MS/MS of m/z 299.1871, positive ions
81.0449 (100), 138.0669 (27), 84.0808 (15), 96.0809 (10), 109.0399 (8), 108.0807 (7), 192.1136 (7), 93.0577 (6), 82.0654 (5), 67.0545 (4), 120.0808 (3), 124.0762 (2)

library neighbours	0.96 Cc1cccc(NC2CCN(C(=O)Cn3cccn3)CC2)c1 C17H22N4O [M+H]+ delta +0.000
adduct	[M+H]+
formula	C17H22N4O
fragments	138.0669 C6H8N3O+, 109.0399 C5H5N2O+, 96.0809 C6H10N+, 84.0808 C5H10N+, 81.0449 C4H5N2+
diagnostic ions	84.0808 = tetrahydropyridinium (piperidine type)
smiles	CN(c1ccccc1)C1CCN(C(=O)Cn2cccn2)CC1
instrument	Bruker timsTOF Pro 2
collision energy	40 eV
ccs	163.0
